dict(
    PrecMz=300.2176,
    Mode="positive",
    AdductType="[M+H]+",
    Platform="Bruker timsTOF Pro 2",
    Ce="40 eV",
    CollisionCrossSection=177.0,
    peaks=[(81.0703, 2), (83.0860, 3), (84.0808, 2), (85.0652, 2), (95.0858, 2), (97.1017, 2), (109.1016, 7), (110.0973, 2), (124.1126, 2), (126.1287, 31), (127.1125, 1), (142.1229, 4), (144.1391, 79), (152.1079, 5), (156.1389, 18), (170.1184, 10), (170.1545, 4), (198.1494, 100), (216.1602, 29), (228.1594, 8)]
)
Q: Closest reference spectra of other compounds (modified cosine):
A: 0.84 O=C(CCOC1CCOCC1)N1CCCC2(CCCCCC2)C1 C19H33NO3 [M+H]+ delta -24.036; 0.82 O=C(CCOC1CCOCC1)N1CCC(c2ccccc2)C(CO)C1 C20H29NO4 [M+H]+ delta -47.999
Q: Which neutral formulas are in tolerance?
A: C16H29NO4 (+2.2 ppm), C17H25N5 (-2.2 ppm), C17H30FNS (+6.8 ppm), C11H27F2N5O2 (-9.9 ppm); 7 CHNOPSFCl formulas within 10 ppm
Q: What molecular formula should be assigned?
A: C16H29NO4
Q: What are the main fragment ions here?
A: 228.1594 C12H22NO3+; 216.1602 C11H22NO3+; 198.1494 C11H20NO2+; 170.1184 C9H16NO2+; 156.1389 C9H18NO+; 144.1391 C8H18NO+; 126.1287 C8H16N+; 109.1016 C8H13+
Q: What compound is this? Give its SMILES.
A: CC(C)C1(CO)CCN(C(=O)CCOC2CCOCC2)C1
Q: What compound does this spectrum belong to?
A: 1-[3-(hydroxymethyl)-3-(propan-2-yl)pyrrolidin-1-yl]-3-(oxan-4-yloxy)propan-1-one
